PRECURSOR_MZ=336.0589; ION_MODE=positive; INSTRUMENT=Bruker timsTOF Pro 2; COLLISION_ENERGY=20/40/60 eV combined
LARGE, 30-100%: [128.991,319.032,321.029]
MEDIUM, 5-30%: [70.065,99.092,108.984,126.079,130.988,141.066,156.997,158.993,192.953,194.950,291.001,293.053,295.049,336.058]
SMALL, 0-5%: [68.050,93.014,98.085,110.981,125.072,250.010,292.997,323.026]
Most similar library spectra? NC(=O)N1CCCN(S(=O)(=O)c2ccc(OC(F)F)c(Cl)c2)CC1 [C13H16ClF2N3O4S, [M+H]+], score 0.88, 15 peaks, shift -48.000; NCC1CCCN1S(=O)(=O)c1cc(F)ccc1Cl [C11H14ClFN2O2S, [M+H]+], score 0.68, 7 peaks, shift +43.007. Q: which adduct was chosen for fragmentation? [M+H]+. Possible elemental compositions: C12H13Cl2F2N5 (0.0 ppm), C13H19ClNO3PS (+1.3 ppm), C12H15ClFN3O3S (+2.9 ppm), C11H17Cl2F2NO4 (+4.0 ppm), C13H13F3NO4P (-5.4 ppm); 96 CHNOPSFCl formulas within 10 ppm. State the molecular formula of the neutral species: C12H15ClFN3O3S. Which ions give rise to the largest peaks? 319.032 C12H13ClFN2O3S+; 128.991 C6H3ClF+; 126.079 C6H10N2O+. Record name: 4-(2-chloro-5-fluorobenzenesulfonyl)-1,4-diazepane-1-carboxamide. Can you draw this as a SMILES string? NC(=O)N1CCCN(S(=O)(=O)c2cc(F)ccc2Cl)CC1.
